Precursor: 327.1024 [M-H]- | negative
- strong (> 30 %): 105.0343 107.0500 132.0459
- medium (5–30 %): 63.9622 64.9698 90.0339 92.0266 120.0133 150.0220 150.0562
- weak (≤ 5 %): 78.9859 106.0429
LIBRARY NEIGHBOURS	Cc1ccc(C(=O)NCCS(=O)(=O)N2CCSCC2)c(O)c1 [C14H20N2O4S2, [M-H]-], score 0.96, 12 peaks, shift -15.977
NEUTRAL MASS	328.1093
CANDIDATE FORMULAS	C14H20N2O5S (+1.2 ppm), C15H16N6OS (-2.9 ppm), C15H22ClN2O2P (-3.2 ppm), C17H19F3OS (-3.6 ppm); 66 CHNOPSFCl formulas within 10 ppm
FORMULA	C14H20N2O5S
FRAGMENTS	150.0562 C8H8NO2-, 132.0459 C8H6NO-, 107.0500 C7H7O-, 105.0343 C7H5O-, 63.9622 O2S-
SMILES	Cc1ccc(C(=O)NCCS(=O)(=O)N2CCOCC2)c(O)c1
INSTRUMENT	Bruker timsTOF Pro 2
COLLISION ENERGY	60 eV
CCS	170.9
